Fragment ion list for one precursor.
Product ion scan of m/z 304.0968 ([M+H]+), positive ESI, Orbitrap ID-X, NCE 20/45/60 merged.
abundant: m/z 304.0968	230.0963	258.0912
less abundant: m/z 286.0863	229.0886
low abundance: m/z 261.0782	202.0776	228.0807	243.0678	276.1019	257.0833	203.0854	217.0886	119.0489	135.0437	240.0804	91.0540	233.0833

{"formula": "C19H13NO3", "groups": "carboxylic acid, benzene ring, pyridine, furan", "smiles": "Cc1ccc2cc(-c3nc4ccccc4cc3C(=O)O)oc2c1"}
